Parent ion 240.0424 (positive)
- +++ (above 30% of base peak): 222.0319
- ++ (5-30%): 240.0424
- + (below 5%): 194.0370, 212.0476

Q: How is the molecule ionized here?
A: [M+H]+
Q: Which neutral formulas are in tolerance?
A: C11H10ClNO3 (+0.8 ppm), C6H7F2N3O5 (-1.1 ppm), C7H8F3N3OS (+4.6 ppm); 12 CHNOPSFCl formulas within 5 ppm
Q: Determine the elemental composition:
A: C11H10ClNO3
Q: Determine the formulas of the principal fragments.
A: 222.0319 C11H9ClNO2+
Q: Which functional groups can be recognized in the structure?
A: carboxylic acid; lactam; benzene ring; aryl chloride
Q: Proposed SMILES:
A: O=C(O)c1cc(N2CCCC2=O)ccc1Cl
Q: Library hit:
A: 2-CHLORO-5-(2-OXOPYRROLIDIN-1-YL)BENZOIC ACID
Q: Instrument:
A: Orbitrap ID-X
Q: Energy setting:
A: 20% (normalized)
